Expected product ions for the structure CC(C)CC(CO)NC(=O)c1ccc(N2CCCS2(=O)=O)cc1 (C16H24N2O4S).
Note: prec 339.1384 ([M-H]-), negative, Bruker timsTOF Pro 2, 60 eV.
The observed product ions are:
over 30% | 104.0503 [C7H6N-]
5 to 30% | 63.9623 [O2S-], 119.0406, 119.0502, 119.0630 [C7H7N2-], 132.0456 [C8H6NO-], 144.0462 [C9H6NO-], 146.0588, 188.0568, 188.0635, 188.1050, 201.1011, 201.1099, 245.1258
up to 5% | 147.0568 [C8H7N2O-], 148.0402
